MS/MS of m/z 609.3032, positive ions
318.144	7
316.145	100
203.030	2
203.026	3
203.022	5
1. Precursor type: [2M+Na]+
2. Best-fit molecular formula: C15H23N3OS
3. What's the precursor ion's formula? C30H46N6NaO2S2+
4. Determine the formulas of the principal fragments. 316.145 C15H23N3NaOS+, 203.026 C8H8N2NaOS+
5. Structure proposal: O=C(NCc1csc(C2CC2)n1)N1CCCCCCC1
6. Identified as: N-[(2-cyclopropyl-1,3-thiazol-4-yl)methyl]azocane-1-carboxamide
7. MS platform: Bruker timsTOF Pro 2
8. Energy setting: 60 eV
9. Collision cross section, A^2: 240.3
